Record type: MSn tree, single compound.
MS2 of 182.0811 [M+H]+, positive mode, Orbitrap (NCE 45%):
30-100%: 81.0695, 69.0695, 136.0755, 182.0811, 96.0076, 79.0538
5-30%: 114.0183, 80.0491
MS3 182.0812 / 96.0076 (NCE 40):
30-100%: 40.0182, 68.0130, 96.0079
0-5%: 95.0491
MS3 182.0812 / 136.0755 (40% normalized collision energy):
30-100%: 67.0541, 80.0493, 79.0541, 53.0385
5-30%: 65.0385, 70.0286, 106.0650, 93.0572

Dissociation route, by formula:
C9H12NO3+, minus C5H10O gives C4H2NO2+
C9H12NO3+, minus CH2O2 gives C8H10NO+
Formula: C9H11NO3
Structural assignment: C1(c2nc(C(=O)O)co2)CCCC1
